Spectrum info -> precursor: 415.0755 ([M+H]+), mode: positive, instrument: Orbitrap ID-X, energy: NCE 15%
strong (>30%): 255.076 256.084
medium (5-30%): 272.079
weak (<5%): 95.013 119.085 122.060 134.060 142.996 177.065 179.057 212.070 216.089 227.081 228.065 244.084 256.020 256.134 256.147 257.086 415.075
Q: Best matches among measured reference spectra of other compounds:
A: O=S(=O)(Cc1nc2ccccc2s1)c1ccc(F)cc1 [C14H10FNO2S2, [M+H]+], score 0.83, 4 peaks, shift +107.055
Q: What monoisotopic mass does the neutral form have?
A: 414.0686
Q: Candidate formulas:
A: C17H20Cl2N4O2S (-0.4 ppm), C14H13F6N4O2P (+0.5 ppm), C20H15FN2O5S (-0.8 ppm), C12H17ClF2N6O4S (-1.5 ppm), C20H12F6O3 (-2.0 ppm); 145 CHNOPSFCl formulas within 5 ppm
Q: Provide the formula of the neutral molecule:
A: C20H15FN2O5S
Q: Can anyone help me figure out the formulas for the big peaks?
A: 256.084 C14H12N2O3+; 255.076 C14H11N2O3+; 142.996 C6H4FOS+
Q: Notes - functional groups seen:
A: sulfone; methoxy; aniline nitrogen; benzene ring; furan; aryl fluoride
Q: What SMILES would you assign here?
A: COc1ccc(Nc2oc(-c3ccco3)nc2S(=O)(=O)c2ccc(F)cc2)cc1
